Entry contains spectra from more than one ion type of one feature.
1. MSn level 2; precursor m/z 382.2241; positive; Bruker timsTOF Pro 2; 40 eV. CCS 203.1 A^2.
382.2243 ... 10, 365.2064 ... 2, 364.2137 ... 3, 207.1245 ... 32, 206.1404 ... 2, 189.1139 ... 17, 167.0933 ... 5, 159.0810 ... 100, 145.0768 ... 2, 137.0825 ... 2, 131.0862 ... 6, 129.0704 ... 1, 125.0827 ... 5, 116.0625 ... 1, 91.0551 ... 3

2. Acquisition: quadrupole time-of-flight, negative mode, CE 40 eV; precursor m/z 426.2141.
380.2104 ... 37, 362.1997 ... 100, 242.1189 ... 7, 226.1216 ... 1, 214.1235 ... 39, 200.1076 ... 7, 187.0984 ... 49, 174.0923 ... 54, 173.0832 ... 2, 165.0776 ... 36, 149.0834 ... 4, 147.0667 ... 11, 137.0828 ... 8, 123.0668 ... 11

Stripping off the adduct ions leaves 381.2168 from 382.2241 as [M+H]+, 381.2159 from 426.2141 as [M+HCOO]-.
FORMULA: C21H27N5O2
FRAGMENTS: from the [M+H]+ precursor, 207.1245 C10H15N4O+; 189.1139 C10H13N4+; 167.0933 C7H11N4O+; 159.0810 C11H11O+; 131.0862 C10H11+
SMILES: C1CCc2ccc(C(=O)NCC3CC(O)CN3c3cc(NC)ncn3)cc2C1
